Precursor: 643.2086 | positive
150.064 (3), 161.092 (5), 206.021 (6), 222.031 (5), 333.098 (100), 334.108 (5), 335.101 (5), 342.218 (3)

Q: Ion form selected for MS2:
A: [2M+Na]+
Q: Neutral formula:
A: C13H18N4O3S
Q: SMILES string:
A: COCCn1cnnc1SCC(=O)N(C)Cc1ccco1
Q: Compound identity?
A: N-[(furan-2-yl)methyl]-2-{[4-(2-methoxyethyl)-4H-1,2,4-triazol-3-yl]sulfanyl}-N-methylacetamide
Q: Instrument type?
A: Bruker timsTOF Pro 2
Q: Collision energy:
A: 20/40/60 eV combined
Q: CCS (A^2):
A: 248.1
